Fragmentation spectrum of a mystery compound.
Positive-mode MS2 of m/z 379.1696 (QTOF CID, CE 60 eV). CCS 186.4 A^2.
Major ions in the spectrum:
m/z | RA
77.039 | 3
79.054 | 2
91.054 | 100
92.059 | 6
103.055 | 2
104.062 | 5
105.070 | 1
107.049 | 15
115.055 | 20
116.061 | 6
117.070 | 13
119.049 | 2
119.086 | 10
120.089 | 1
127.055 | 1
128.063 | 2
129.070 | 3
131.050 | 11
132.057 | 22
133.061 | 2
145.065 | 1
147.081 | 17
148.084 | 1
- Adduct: [M+H]+
- Deduce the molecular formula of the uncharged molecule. C19H26N2O4S
- Structural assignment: COc1ccccc1C1(C(=O)NC2CCN(S(=O)(=O)C3CC3)CC2)CC1
